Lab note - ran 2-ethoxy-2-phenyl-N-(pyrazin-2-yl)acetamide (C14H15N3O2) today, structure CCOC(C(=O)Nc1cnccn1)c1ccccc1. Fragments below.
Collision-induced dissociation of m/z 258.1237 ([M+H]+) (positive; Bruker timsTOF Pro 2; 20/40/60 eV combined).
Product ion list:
77.0396 (113) <C6H5+>
79.0551 (199) <C6H7+>
81.0456 (164) <C4H5N2+>
107.0497 (121) <C7H7O+>
109.0400 (21)
116.0500 (25) <C8H6N+>
128.0502 (25)
135.0809 (86) <C9H11O+>
157.0765 (41)
182.0721 (39) <C11H8N3+>
183.0796 (72)
184.0875 (1000) <C11H10N3+>
212.0824 (108) <C12H10N3O+>
258.1241 (112) <C14H16N3O2+>
Ion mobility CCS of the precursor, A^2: 166.8
